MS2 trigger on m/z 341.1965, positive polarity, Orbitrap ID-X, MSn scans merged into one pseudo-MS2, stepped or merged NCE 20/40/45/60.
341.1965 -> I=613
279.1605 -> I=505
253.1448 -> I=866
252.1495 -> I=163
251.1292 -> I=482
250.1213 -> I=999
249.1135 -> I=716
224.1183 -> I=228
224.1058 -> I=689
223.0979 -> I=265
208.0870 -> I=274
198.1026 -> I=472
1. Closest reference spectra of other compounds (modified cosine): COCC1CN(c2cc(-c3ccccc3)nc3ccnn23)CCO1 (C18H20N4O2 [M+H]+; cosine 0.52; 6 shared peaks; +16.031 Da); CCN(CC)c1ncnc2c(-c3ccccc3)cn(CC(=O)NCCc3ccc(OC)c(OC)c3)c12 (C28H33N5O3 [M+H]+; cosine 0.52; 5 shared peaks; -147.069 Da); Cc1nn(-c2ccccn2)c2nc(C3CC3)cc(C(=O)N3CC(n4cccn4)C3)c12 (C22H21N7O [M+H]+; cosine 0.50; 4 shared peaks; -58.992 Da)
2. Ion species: [M+H]+
3. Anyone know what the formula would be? C19H24N4O2
4. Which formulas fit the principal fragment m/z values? 279.1605 C17H19N4+, 253.1448 C15H17N4+, 249.1135 C15H13N4+
5. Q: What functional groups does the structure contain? alcohol; benzene ring; pyrazole; pyrimidine
6. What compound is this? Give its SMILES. CCc1nn2c(NCCOCCO)cc(C)nc2c1-c1ccccc1
